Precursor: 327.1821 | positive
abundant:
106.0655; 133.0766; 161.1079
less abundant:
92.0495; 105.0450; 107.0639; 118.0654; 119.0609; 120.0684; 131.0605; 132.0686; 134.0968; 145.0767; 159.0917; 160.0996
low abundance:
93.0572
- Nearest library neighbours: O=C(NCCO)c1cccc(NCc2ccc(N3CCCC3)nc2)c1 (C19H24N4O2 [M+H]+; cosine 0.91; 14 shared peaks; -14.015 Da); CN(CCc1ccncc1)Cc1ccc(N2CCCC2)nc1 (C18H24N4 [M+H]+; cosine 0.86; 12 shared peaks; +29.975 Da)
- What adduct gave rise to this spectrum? [M+H]+
- State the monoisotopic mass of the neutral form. 326.1743
- Which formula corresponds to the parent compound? C18H22N4O2
- Which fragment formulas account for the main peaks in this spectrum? 161.1079 C10H13N2+; 160.0996 C10H12N2+; 133.0766 C8H9N2+; 132.0686 C8H8N2+; 106.0655 C7H8N+
- Suggested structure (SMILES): COc1ccc(C(N)=O)cc1NCc1ccc(N2CCCC2)nc1
- What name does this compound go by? 4-methoxy-3-({[6-(pyrrolidin-1-yl)pyridin-3-yl]methyl}amino)benzamide
- Instrument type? Bruker timsTOF Pro 2
- Energy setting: 60 eV
- Collision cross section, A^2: 177.0
